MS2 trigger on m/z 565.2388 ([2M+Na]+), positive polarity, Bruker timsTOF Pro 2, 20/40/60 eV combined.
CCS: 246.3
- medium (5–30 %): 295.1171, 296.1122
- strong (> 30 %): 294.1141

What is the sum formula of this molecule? C13H21NO3S. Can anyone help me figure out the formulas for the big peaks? 294.1141 C13H21NNaO3S+.
